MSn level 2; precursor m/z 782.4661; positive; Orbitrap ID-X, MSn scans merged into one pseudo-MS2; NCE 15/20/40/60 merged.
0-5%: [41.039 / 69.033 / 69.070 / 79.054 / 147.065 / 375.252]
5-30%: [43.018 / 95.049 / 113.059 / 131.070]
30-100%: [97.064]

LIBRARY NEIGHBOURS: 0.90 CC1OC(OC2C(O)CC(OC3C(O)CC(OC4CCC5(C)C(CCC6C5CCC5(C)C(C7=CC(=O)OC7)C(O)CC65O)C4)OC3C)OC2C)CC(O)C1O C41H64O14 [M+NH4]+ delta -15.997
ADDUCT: [M+NH4]+
FORMULA: C41H64O13
FRAGMENTS: 131.070 C6H11O3+; 113.059 C6H9O2+; 97.064 C6H9O+; 95.049 C6H7O+; 43.018 C2H3O+
DIAGNOSTIC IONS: 69.070 = prenyl cation
CLASS: Steroid lactones
NP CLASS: Terpenoids / Steroids
SMILES: CC1OC(OC2C(O)CC(OC3C(O)CC(OC4CCC5(C)C(CCC6C5CCC5(C)C(C7=CC(=O)OC7)CCC65O)C4)OC3C)OC2C)CC(O)C1O
NAME: digitoxin
MAIN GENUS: Digitalis
